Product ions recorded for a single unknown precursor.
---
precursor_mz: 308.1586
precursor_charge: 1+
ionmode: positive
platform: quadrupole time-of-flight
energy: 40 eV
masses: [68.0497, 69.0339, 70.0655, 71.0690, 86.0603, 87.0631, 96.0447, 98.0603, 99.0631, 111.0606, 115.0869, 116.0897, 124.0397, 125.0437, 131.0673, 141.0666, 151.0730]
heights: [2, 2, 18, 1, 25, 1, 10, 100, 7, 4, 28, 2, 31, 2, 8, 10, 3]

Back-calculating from [M+H]+, 308.1586 - 1.0073 yields a neutral mass of 307.1513 Da.
Of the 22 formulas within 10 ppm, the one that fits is C13H20F3N3O2 (+1.8 ppm, RDBE 4).
Product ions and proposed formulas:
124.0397 C6H6NO2+, loss of C7H15F3N2
115.0869 C5H11N2O+, loss of C8H10F3NO
98.0603 C5H8NO+, loss of C8H13F3N2O
86.0603 C4H8NO+, loss of C9H13F3N2O
70.0655 C4H8N+, loss of C9H13F3N2O2; pyrrolinium (proline/pyrrolidine immonium)
Fragments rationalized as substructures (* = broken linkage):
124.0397 *C(=O)C1CCN(C(*)=O)C1
115.0869 *N1CCC(C(N)=O)C1
70.0655 *C1CCN(*)C1
Annotation: N(C(=O)N1CCC(C(N)=O)C1)C1CCC(C(F)(F)F)CC1, C13H20F3N3O2
Positional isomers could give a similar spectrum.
